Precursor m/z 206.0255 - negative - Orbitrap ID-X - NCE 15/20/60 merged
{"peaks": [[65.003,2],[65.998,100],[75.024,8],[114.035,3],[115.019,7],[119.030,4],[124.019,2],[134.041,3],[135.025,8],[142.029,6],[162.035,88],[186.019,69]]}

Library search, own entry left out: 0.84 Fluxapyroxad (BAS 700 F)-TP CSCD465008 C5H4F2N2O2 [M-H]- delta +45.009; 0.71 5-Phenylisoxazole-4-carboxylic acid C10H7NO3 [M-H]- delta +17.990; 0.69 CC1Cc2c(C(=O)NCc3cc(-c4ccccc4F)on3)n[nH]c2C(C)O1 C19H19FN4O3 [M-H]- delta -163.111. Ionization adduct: [M-H]-. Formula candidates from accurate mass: C8H8F3NS (-0.9 ppm), C7H11Cl2N3 (-1.1 ppm), C10H6FNO3 (-1.9 ppm), C5H7ClFN5O (+2.2 ppm); 6 CHNOPSFCl formulas within 5 ppm. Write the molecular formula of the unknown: C10H6FNO3. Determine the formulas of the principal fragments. 186.019 C10H4NO3-, 162.035 C9H5FNO-, 65.998 C3NO-. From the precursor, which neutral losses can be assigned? FH (hydrogen fluoride) to 186.019, CO2 (carbon dioxide) to 162.035. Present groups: carboxylic acid; benzene ring; aryl fluoride. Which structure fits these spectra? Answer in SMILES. c1cccc(F)c1-c1oncc1C(=O)O.
